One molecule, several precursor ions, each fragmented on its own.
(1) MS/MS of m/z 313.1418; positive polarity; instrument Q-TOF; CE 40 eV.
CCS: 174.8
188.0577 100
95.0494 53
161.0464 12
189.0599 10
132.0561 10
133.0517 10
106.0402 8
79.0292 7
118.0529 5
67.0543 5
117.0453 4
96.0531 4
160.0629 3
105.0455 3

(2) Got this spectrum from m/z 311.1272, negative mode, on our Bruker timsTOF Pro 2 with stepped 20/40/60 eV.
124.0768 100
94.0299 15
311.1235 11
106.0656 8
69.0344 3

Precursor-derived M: 312.1345 from 313.1418 as [M+H]+; 312.1345 from 311.1272 as [M-H]-.
Deduce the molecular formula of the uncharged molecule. C15H16N6O2
Annotate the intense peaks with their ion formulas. from the [M-H]- precursor, 124.0768 C7H10NO-, 106.0656 C7H8N-
Translate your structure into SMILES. CC(c1ccco1)N(C)C(=O)Nc1cnn(-c2ncccn2)c1
What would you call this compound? 1-[1-(furan-2-yl)ethyl]-1-methyl-3-[1-(pyrimidin-2-yl)-1H-pyrazol-4-yl]urea
